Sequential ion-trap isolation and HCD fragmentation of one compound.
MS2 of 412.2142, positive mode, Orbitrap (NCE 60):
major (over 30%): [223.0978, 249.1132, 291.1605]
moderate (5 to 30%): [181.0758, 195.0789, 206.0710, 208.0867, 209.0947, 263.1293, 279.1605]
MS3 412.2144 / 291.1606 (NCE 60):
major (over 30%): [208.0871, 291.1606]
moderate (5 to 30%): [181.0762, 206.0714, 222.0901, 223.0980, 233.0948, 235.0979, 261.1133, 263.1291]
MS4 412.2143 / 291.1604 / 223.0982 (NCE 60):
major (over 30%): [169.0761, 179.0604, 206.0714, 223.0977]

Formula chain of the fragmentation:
C25H26N5O+, minus C7H7NO gives C18H19N4+, minus C5H8 gives C13H11N4+
Adduct	[M+H]+
Formula	C25H25N5O
Smiles	O=C(Cn1cc(-c2ccccc2)c2ncnc(N3CCCCC3)c21)Nc1ccccc1
Name	N-PHENYL-2-[7-PHENYL-4-(PIPERIDIN-1-YL)-5H-PYRROLO[3,2-D]PYRIMIDIN-5-YL]ACETAMIDE
